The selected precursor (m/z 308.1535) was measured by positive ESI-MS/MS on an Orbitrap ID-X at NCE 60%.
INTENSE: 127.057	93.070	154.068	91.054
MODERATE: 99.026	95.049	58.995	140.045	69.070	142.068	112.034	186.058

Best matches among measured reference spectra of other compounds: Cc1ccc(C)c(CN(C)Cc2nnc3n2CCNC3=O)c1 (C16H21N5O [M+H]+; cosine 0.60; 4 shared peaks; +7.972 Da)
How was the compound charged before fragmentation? [M+H]+
Formulas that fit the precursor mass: C13H23ClFN3O2 (-0.2 ppm), C14H21N5OS (-1.5 ppm), C14H27ClNO2P (-1.9 ppm), C11H19F2N5O3 (+2.0 ppm), C13H25NO5S (+2.9 ppm); 11 CHNOPSFCl formulas within 5 ppm
Which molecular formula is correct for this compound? C14H21N5OS
Proposed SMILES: [nH]1ncc(C(=O)N(C)C)c1NCc1ncc(C(C)(C)C)s1
